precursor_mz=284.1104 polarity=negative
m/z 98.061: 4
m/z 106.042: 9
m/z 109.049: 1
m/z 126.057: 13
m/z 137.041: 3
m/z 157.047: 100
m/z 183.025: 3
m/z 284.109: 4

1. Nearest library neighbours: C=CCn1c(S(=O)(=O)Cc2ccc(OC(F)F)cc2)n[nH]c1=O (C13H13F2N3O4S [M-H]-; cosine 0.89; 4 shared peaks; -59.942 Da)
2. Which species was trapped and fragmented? [M-H]-
3. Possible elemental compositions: C14H17F2NO3 (+0.1 ppm), C11H22Cl2FN3 (+0.7 ppm), C8H19N3O8 (+1.6 ppm), C12H17ClFN5 (+7.1 ppm), C12H16F5NO (+8.7 ppm); 25 CHNOPSFCl formulas within 10 ppm
4. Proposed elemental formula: C14H17F2NO3
5. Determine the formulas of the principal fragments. 157.047 C8H7F2O-; 137.041 C8H6FO-; 106.042 C7H6O-; 98.061 C5H8NO-
6. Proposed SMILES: O=C(Cc1ccc(OC(F)F)cc1)NCC1(O)CCC1
7. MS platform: Bruker timsTOF Pro 2
8. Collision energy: stepped 20/40/60 eV
9. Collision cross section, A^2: 166.4
